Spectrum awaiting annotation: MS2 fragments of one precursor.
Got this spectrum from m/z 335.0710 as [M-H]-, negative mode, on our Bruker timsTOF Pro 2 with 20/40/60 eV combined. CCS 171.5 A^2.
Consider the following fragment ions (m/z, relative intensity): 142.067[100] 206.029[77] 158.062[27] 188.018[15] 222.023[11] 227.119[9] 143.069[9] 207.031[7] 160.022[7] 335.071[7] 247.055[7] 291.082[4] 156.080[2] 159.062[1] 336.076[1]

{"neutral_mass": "336.0780", "fragments": "206.029 C10H8NO2S-; 188.018 C10H6NOS-; 142.067 C10H8N-", "formula": "C15H16N2O5S", "rdbe": "9", "smiles": "Cc1ccc2ncccc2c1S(=O)(=O)N1CCOCC1C(=O)O"}
